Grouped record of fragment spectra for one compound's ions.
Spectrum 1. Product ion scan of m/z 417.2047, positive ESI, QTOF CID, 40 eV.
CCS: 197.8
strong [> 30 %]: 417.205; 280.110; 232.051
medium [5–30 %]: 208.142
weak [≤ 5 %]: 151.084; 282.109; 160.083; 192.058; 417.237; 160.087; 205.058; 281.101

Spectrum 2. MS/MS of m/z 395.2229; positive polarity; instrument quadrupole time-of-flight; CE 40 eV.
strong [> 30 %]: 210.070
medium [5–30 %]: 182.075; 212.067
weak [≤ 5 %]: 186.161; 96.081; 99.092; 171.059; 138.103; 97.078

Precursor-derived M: 394.2155 from 417.2047 as [M+Na]+; 394.2156 from 395.2229 as [M+H]+.
Q: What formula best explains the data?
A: C18H30N6O2S
Q: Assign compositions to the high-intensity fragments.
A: from the [M+Na]+ precursor, 280.110 C11H19N3NaO2S+; 232.051 C9H11N3NaOS+; 208.142 C9H19N3NaO+; 151.084 C6H12N2NaO+
Q: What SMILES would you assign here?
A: CC(C)NC(=O)CN1CCN(C(=O)CSc2nnc3n2CCCCC3)CC1
